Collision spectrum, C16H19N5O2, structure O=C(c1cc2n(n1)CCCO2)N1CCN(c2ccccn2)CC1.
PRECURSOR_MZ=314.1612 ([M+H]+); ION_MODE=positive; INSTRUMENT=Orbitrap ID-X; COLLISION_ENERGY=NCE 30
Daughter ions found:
BEGIN PEAKS
[121.0759,4]
[151.0502,100]
[162.1025,6]
[169.0609,57]
[194.0925,50]
[271.1189,5]
[296.1512,3]
[314.1614,65]
END PEAKS
